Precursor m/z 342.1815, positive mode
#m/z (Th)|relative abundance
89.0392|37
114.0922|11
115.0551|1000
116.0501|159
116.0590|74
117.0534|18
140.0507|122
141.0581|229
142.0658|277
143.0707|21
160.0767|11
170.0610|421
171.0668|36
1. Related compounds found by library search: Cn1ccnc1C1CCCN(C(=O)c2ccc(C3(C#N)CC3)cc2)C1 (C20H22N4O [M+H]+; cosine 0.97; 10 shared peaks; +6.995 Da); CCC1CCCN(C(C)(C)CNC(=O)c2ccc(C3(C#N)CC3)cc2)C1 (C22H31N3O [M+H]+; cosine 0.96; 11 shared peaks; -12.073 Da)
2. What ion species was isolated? [M+H]+
3. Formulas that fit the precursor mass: C19H23N3O3 (+0.8 ppm), C17H25F2N3S (+1.5 ppm), C12H29ClN5O2P (-1.5 ppm), C14H26F3N3OS (-1.9 ppm), C19H23F4N (-7.1 ppm); 42 CHNOPSFCl formulas within 10 ppm
4. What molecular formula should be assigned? C19H23N3O3
5. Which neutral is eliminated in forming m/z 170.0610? C8H16N2O2
6. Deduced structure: CNC(=O)C1(COC)CCCN1C(=O)c1ccc(C2(C#N)CC2)cc1
7. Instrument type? Bruker timsTOF Pro 2
8. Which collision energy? 60 eV
9. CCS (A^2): 188.6
